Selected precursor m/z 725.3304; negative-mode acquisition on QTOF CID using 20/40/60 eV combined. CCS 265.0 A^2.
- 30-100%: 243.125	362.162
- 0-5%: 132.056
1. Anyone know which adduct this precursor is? [2M-H]-
2. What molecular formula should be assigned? C20H21N5O2
3. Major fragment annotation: 362.162 C20H20N5O2-, 243.125 C13H15N4O-
4. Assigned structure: O=C(Nc1ccc2[nH]ncc2c1)C1CCCN(C(=O)Nc2ccccc2)C1
